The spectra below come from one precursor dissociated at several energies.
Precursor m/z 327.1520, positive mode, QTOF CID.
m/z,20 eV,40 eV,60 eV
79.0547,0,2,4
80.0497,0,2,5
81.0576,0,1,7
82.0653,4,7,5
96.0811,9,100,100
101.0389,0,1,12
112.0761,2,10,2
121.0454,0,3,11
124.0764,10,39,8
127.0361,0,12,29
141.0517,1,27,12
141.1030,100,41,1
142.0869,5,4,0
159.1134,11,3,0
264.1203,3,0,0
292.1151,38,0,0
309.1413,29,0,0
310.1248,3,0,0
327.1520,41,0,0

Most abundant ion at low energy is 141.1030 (C7H13N2O+); at high energy it is 96.0811 (C6H10N+).
Question: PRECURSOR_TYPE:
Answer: [M+H]+
Question: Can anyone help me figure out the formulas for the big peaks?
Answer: 309.1413 C16H19F2N2O2+; 292.1151 C16H16F2NO2+; 159.1134 C7H15N2O2+; 141.1030 C7H13N2O+; 141.0517 C8H7F2+; 127.0361 C7H5F2+; 101.0389 C8H5+; 96.0811 C6H10N+
Question: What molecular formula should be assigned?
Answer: C16H20F2N2O3
Question: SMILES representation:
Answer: NC(=O)CC1(O)CCCN(C(=O)CCc2ccc(F)cc2F)C1
